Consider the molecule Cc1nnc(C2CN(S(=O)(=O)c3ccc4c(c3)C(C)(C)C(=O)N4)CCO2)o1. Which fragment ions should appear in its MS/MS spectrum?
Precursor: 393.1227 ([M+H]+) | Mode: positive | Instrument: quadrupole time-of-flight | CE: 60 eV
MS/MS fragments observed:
(91.055,4)
(103.054,3)
(105.070,11)
(111.056,2)
(115.054,10)
(117.058,73)
(120.082,4)
(130.066,8)
(131.073,12)
(132.081,53)
(133.053,6)
(145.053,48)
(148.076,54)
(160.077,100)
(176.072,22)
(188.082,4)
Collision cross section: 193.2
